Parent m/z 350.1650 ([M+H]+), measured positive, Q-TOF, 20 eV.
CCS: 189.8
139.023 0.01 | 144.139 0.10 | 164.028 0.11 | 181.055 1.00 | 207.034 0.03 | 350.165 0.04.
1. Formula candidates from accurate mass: C16H29ClNO3P (+1.0 ppm), C16H23N5O2S (+1.4 ppm), C13H21F2N5O4 (+4.5 ppm), C9H26ClFN7O2P (+5.5 ppm), C8H22ClF2N9O2 (+6.9 ppm); 52 CHNOPSFCl formulas within 10 ppm
2. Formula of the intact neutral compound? C16H23N5O2S
3. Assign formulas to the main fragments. 181.055 C7H9N4S+; 164.028 C7H6N3S+; 144.139 C8H18NO+
4. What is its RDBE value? 8
5. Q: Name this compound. 1-(1-cyclohexyl-2-hydroxyethyl)-3-{[3-(thiophen-2-yl)-1H-1,2,4-triazol-5-yl]methyl}urea
6. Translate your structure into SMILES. C1CCCC(C(CO)NC(=O)NCc2nc(-c3cccs3)n[nH]2)C1
